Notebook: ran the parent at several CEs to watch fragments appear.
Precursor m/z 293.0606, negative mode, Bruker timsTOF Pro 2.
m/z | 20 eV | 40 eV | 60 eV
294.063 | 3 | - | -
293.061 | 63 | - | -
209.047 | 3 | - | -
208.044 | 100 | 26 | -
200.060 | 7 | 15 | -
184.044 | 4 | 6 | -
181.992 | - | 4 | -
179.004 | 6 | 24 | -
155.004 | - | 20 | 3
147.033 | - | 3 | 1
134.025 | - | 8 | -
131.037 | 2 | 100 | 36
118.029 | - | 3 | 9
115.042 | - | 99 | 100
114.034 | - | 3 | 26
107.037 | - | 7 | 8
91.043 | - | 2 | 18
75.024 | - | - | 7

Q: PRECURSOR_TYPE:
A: [M-H]-
Q: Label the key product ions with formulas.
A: 200.060 C11H8N2O2-; 179.004 C8H5NO2S-; 155.004 C6H5NO2S-; 91.043 C6H5N-
Q: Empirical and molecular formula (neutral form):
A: C13H14N2O4S
Q: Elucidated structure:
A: CCS(=O)(=O)c1ccc(NC(=O)c2cc(C)no2)cc1
